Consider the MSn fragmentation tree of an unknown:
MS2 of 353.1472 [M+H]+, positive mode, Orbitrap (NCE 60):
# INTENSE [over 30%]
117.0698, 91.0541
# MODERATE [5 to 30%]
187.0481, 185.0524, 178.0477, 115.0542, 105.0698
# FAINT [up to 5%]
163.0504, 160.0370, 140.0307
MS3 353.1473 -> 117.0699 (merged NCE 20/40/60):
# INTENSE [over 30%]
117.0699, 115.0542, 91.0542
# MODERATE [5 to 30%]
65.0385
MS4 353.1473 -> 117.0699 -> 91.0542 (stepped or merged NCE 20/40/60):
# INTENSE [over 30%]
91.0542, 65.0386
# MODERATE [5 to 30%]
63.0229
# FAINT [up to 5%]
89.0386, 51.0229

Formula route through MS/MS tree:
C18H20F3N2O2+ -(C9H11F3N2O2)-> C9H9+ -(C2H2)-> C7H7+
Question: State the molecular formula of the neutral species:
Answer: C18H19F3N2O2
Question: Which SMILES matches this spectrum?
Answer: COCC(Cc1ccccc1)NC(=O)Cc1cccc(C(F)(F)F)n1
